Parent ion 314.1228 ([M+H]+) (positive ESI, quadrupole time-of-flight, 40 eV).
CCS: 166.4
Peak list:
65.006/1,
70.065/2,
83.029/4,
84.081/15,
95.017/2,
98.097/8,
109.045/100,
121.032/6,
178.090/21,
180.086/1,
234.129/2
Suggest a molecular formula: C15H20FNO3S
What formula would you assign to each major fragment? 178.090 C7H16NO2S+, 121.032 C4H9O2S+, 109.045 C7H6F+, 98.097 C6H12N+, 84.081 C5H10N+
Which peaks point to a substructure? 109.045 = fluorobenzyl
Degree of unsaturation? 6
Propose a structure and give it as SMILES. CC(CS(C)(=O)=O)N(C(=O)Cc1cccc(F)c1)C1CC1
